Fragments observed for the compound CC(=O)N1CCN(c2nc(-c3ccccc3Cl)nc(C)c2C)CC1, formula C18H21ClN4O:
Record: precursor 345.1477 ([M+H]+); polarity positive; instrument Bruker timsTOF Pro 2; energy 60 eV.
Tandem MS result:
67.042/14 "C4H5N+",
70.065/52 "C4H8N+",
80.050/18 "C5H6N+",
82.065/41 "C5H8N+",
97.076/23 "C5H9N2+",
112.076/100 "C6H10NO+",
123.092/23,
138.011/89,
183.092/22 "C12H11N2+",
217.054/30 "C12H10ClN2+",
232.075/23,
233.080/35,
234.080/45 "C12H13ClN3+",
244.064/25 "C13H11ClN3+",
246.079/30 "C13H13ClN3+",
260.095/72 "C14H15ClN3+"
